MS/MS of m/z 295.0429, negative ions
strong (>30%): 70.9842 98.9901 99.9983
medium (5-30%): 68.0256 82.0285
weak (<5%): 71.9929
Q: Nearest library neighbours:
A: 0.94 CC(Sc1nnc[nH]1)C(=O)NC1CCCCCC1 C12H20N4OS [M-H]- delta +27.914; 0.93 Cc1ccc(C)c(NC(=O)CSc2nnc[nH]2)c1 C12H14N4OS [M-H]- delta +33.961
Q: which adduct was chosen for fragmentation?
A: [M-H]-
Q: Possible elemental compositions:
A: C5H12F4N6S2 (+0.3 ppm), C6H12ClF3N4O4 (+0.9 ppm), C12H13ClN4OS (+1.1 ppm), C9H8N6O6 (-1.2 ppm), C8H15ClF2O7 (+9.3 ppm); 62 CHNOPSFCl formulas within 10 ppm
Q: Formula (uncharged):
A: C12H13ClN4OS
Q: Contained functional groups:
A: amide; thioether; benzene ring; aryl chloride
Q: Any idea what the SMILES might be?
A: CC(Sc1nnc[nH]1)C(=O)NCc1ccc(Cl)cc1
Q: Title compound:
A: N-[(4-chlorophenyl)methyl]-2-(4H-1,2,4-triazol-3-ylsulfanyl)propanamide
Q: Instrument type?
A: Bruker timsTOF Pro 2
Q: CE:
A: 60 eV
Q: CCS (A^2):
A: 166.9
